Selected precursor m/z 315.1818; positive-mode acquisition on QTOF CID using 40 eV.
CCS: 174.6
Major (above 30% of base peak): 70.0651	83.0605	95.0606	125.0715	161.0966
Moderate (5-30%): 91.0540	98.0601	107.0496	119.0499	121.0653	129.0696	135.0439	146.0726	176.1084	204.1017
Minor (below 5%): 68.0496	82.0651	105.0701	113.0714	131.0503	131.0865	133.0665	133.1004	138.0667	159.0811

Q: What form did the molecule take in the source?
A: [M+H]+
Q: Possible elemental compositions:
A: C9H24ClFN8O (-0.1 ppm), C17H22N4O2 (+0.8 ppm), C12H25F3N4S (-2.2 ppm), C14H23FN4O3 (-2.8 ppm); 30 CHNOPSFCl formulas within 10 ppm
Q: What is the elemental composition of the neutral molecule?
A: C17H22N4O2
Q: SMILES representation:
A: COc1ccc(C2CCCN2C(=O)NCc2c[nH]nc2C)cc1
